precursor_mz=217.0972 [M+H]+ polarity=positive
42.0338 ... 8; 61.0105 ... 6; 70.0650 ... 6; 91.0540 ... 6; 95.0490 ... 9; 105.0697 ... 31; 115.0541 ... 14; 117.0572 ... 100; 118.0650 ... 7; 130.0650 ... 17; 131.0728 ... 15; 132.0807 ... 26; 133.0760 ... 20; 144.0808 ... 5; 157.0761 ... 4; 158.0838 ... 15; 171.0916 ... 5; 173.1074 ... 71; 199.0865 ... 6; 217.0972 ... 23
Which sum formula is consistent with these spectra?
C12H12N2O2
Fragmentation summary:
199.0865 C12H11N2O+; 173.1074 C11H13N2+; 171.0916 C11H11N2+; 158.0838 C10H10N2+; 157.0761 C10H9N2+
Resolved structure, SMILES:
Cc1nn(-c2ccccc2)c(C)c1C(=O)O
Instrument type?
Orbitrap ID-X
Collision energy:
NCE 45
